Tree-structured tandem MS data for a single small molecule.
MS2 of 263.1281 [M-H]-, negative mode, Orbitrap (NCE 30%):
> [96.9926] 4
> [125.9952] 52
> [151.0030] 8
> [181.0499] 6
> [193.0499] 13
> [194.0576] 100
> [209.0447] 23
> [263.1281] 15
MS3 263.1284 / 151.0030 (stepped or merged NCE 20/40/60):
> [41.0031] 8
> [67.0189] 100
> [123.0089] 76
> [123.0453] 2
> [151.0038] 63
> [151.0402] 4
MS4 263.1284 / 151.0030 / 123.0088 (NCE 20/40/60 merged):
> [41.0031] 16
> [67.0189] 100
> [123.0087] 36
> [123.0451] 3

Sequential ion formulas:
C15H19O4-, minus C8H16 gives C7H3O4-, minus CO gives C6H3O3-
Formula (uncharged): C15H20O4
Ontology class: Organic acids and derivatives > Vinylogous acids
Annotation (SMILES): CC(C)=CCC1(CC=C(C)C)C(=O)C(O)=C(O)C1=O
Putative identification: hulupinic acid
